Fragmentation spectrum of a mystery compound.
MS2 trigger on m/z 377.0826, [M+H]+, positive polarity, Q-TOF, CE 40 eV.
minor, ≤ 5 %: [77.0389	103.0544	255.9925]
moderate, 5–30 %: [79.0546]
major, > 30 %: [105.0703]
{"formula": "C19H18Cl2N2O2", "smiles": "Cc1ccc(CN2CC(C(=O)Nc3ccc(Cl)cc3Cl)CC2=O)cc1"}
